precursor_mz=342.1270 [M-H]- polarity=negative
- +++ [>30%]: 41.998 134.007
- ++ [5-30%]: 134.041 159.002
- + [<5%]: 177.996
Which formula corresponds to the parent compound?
C18H21N3O2S
Peak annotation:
159.002 C8H3N2S-, 134.007 C7H4NS-, 41.998 CNO-
Which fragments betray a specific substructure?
41.998 = cyanate
Any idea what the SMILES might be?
O=C(NC1CC(=O)N(C2CCCCC2)C1)c1cnc2ccsc2c1
Instrument:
Orbitrap ID-X
Which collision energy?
60% (normalized)
